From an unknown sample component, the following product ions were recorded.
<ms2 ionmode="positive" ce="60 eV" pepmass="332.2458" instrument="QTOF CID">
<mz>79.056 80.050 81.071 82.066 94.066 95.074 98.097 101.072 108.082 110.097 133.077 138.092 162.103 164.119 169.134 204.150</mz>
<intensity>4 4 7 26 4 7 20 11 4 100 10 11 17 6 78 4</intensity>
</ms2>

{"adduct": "[M+H]+", "formula": "C18H29N5O", "smiles": "c1(N(C)CC2CCN(CC(=O)NC)CC2)cc(C)nc(C2CC2)n1"}
